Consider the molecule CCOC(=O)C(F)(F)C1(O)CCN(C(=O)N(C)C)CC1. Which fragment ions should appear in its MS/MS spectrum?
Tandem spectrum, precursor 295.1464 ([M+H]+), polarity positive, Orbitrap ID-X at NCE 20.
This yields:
High [30-100%]: 72.0442 [C3H6NO+]	206.0989 [C9H14F2NO2+]	250.0887 [C10H14F2NO4+]
Mid [5-30%]: 141.0458	295.1467 [C12H21F2N2O4+]
Low [0-5%]: 46.0651 [C2H8N+]	123.0803	140.0506	149.0408 [C6H7F2O2+]	178.0676 [C7H10F2NO2+]	277.1360 [C12H19F2N2O3+]
